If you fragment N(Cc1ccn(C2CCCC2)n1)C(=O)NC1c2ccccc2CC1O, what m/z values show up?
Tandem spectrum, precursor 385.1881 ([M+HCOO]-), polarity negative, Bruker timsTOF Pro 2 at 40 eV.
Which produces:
130.0664 999 C9H8N-
148.0757 91 C9H10NO-
149.9926 21
311.1645 45
321.1727 339 C19H21N4O-
Ion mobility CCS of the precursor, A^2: 203.4
